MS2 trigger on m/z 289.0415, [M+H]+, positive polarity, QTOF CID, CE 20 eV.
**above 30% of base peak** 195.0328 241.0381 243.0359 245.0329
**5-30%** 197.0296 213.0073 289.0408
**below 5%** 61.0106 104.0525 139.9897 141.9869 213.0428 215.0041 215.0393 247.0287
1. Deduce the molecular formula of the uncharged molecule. C11H13ClN2O3S
2. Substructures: carboxylic acid; amide; thioether; pyridine; aryl chloride
3. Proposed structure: CSCCC(NC(=O)c1cc(Cl)ccn1)C(=O)O
